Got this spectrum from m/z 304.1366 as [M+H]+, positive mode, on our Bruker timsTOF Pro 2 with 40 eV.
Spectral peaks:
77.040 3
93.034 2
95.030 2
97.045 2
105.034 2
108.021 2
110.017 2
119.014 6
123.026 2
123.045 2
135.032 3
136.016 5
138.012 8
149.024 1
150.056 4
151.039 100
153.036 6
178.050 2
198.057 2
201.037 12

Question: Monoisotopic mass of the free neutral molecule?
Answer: 303.1282
Question: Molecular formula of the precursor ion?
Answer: C14H20F2NO4+
Question: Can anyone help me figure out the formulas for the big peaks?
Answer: 201.037 C9H7F2O3+; 151.039 C8H7O3+
Question: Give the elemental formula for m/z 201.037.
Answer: C9H7F2O3+
Question: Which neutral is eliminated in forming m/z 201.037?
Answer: C5H13NO
Question: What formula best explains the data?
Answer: C14H19F2NO4
Question: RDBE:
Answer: 5
Question: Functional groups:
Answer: amide, alcohol, methoxy, benzene ring
Question: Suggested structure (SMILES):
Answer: COc1cccc(C(=O)NC(CO)C(C)C)c1OC(F)F
